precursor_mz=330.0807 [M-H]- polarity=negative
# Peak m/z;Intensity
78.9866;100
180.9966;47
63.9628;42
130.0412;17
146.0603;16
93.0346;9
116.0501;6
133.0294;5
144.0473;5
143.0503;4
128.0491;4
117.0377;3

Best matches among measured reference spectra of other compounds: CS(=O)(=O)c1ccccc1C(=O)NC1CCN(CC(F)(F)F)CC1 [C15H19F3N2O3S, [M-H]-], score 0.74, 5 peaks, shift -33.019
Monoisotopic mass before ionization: 331.0878
Molecular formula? C17H17NO4S
What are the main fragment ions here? 180.9966 C8H5O3S-, 78.9866 CH3O2S-, 63.9628 O2S-
Index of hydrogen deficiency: 10
Functional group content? amide; sulfone; alcohol; benzene ring
Structure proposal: CS(=O)(=O)c1ccccc1C(=O)NC1c2ccccc2CC1O
MS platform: Bruker timsTOF Pro 2
CE: 60 eV
Collision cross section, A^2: 175.3
